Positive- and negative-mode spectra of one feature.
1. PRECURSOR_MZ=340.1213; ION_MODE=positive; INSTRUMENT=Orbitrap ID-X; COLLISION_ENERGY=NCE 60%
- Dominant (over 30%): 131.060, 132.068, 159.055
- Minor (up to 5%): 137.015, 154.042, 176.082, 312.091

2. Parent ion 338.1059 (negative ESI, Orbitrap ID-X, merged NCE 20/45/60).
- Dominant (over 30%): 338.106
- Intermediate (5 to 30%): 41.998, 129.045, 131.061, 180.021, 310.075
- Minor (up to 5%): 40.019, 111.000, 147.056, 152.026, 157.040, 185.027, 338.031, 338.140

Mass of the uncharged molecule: 339.1140 from 340.1213 as [M+H]+; 339.1132 from 338.1059 as [M-H]-.
- Composition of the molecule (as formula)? C19H18ClN3O
- Annotated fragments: from the [M-H]- precursor, 310.075 C17H13ClN3O-; 180.021 C9H7ClNO-; 131.061 C8H7N2-; 129.045 C8H5N2-; 41.998 CNO-
- Assigned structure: O=C(Cc1c[nH]c2ncccc12)NC1(c2ccc(Cl)cc2)CCC1
